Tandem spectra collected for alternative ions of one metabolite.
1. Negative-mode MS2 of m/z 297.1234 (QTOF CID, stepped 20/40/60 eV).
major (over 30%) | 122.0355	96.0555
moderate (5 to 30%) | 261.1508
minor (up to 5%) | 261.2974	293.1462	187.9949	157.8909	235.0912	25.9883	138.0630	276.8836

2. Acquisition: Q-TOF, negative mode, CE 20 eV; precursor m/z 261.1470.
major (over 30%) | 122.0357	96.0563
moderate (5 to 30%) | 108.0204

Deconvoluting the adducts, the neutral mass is 262.1540 from 297.1234 as [M+Cl]-; 262.1543 from 261.1470 as [M-H]-.
Based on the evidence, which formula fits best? C12H18N6O
MS2 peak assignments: from the [M-H]- precursor, 122.0357 C5H4N3O-; 108.0204 C4H2N3O-; 96.0563 C4H6N3-
Q: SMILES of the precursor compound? Cc1cn[nH]c1NC(=O)Nc1cnn(CC(C)C)c1
Substance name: 1-(4-methyl-1H-pyrazol-5-yl)-3-[1-(2-methylpropyl)-1H-pyrazol-4-yl]urea
